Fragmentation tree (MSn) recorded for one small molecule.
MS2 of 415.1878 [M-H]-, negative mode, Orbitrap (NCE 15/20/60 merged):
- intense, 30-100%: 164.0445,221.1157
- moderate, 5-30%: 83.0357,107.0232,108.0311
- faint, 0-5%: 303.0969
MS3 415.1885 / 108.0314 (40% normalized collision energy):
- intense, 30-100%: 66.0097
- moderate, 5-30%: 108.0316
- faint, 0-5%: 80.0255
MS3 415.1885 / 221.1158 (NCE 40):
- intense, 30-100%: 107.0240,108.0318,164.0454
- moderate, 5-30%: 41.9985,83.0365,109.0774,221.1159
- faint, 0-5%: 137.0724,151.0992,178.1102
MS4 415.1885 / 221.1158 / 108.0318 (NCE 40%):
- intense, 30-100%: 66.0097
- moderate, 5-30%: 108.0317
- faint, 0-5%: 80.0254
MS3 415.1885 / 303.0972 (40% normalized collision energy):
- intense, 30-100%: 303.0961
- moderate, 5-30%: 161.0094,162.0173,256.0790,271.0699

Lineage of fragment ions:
C23H23N6O2-, minus C20H21NO2 gives C3H2N5-
C23H23N6O2-, minus C14H10O gives C9H13N6O-, minus C6H11NO gives C3H2N5-
Candidate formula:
C23H24N6O2
Structure, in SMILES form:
CC(C)CC(NC(=O)Cc1ccc(-c2ccccc2)cc1)c1nc(-c2ncn[nH]2)no1
